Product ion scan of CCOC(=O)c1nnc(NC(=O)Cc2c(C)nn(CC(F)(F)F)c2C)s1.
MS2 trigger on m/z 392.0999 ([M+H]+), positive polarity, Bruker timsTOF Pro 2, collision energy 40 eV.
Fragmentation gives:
HIGH [>30%]: 219.0747 191.0798 127.9919
MID [5-30%]: 174.0336 146.0024
LOW [<5%]: 124.0374 99.9969
CCS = 189.0
